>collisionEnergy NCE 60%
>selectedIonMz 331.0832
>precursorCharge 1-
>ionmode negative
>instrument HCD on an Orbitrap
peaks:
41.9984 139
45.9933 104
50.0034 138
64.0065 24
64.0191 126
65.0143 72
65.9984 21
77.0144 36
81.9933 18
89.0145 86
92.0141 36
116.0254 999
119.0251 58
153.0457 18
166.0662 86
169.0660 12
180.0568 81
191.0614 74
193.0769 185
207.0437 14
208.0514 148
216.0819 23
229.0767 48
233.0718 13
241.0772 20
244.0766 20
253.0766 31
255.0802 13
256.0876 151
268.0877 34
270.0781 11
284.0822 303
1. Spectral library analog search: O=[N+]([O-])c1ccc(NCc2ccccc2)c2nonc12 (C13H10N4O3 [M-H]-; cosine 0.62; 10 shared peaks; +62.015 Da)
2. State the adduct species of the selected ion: [M-H]-
3. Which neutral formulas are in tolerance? C10H13F5N4O3 (-0.9 ppm), C14H16F3N2O2P (+1.0 ppm), C18H12N4O3 (-1.4 ppm), C12H23Cl2FN2OS (+3.8 ppm), C15H13FN4O4 (-4.8 ppm); 43 CHNOPSFCl formulas within 5 ppm
4. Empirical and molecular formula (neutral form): C18H12N4O3
5. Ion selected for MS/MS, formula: C18H11N4O3-
6. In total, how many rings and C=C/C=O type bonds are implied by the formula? 15
7. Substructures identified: aniline nitrogen; nitro; benzene ring
8. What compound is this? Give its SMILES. O=[N+]([O-])c1ccc(Nc2ccccc2-c2ccccc2)c2nonc12
9. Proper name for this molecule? 10074-G5
